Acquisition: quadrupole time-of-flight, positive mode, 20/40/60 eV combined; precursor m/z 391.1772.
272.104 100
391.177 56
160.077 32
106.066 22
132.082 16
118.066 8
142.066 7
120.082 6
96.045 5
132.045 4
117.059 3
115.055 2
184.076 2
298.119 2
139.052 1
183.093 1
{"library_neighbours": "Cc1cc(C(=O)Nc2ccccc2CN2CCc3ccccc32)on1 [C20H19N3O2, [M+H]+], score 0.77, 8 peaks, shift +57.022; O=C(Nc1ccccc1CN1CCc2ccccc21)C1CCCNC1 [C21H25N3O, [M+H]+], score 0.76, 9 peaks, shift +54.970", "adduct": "[M+H]+", "formula": "C22H22N4O3", "fragments": "272.104 C14H14N3O3+; 160.077 C10H10NO+; 132.082 C9H10N+; 118.066 C8H8N+; 106.066 C7H8N+", "smiles": "O=C1NC(=O)C2(CC(C(=O)Nc3ccccc3CN3CCc4ccccc43)C2)N1"}
